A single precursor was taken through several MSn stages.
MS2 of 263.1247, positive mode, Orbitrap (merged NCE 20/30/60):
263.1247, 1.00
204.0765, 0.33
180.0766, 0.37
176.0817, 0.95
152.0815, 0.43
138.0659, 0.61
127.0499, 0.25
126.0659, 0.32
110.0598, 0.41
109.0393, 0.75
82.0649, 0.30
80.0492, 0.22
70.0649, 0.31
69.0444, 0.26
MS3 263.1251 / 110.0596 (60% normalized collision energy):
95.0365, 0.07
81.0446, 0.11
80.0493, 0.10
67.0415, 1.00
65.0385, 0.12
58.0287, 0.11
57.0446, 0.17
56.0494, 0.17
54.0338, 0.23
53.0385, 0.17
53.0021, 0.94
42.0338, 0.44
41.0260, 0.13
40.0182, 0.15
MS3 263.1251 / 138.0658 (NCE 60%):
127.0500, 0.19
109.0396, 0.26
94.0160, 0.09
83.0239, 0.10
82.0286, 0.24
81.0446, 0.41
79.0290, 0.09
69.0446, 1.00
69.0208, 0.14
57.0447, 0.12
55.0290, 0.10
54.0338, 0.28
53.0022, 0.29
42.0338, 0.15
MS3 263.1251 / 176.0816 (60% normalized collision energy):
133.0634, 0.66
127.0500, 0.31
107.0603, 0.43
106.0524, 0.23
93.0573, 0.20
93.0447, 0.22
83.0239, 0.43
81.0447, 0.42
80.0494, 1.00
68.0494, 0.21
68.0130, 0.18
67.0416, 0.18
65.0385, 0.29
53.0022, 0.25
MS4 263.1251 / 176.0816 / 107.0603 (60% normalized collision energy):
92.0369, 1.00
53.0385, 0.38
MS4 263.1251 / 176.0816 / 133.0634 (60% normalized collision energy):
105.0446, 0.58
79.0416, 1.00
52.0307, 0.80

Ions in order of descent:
C11H15N6O2+, minus C5H7N3O gives C6H8N3O+
Give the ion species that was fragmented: [M+H]+. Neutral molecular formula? C11H14N6O2. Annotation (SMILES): c1cc(OC)nc(N2CC(O)(c3cnnn3C)C2)n1.
